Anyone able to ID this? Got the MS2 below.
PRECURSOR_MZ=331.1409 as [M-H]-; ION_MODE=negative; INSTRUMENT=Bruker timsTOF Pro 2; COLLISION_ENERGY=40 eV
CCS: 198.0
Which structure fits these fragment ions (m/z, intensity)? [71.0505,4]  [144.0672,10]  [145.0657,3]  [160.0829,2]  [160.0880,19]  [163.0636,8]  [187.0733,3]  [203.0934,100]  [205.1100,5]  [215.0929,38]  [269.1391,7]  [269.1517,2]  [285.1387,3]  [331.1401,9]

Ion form [M-H]-; neutral M computed as 331.1409 + 1.0073 = 332.1482.
Got 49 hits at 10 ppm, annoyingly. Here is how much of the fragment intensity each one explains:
C16H20N4O4 -0.8 ppm, 99%
C10H21N8O3P +2.3 ppm, 98%
C12H27F2N2O2PS -5.2 ppm, 99%
C14H25N2O5P -5.8 ppm, 100%
C15H25ClN2O4 -6.3 ppm, 99%
Fragment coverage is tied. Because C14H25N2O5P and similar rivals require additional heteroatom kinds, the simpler C16H20N4O4 is chosen (-0.8 ppm; RDBE 9).
Assigned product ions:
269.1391 C15H17N4O-, loss of CH2O3
215.0929 C11H11N4O-, loss of C5H8O3
203.0934 C10H11N4O-, loss of C6H8O3
160.0880 C9H10N3-, loss of C7H9NO4
144.0672 C6H10NO3-, loss of C10H9N3O
Substructure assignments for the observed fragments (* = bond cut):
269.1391 *C1(*)CCN(C(=O)c2c(C)nn3c(C)cc(C)nc23)CC1
203.0934 *N(*)C(=O)c1c(C)nn2c(C)cc(C)nc12
160.0880 *c1c(C)nn2c(C)cc(C)nc12
144.0672 *N1CCC(O)(C(=O)O)CC1
Here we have 4-hydroxy-1-{2,5,7-trimethylpyrazolo[1,5-a]pyrimidine-3-carbonyl}piperidine-4-carboxylic acid, C16H20N4O4, whose SMILES is Cc1cc(C)n2nc(C)c(C(=O)N3CCC(O)(C(=O)O)CC3)c2n1.
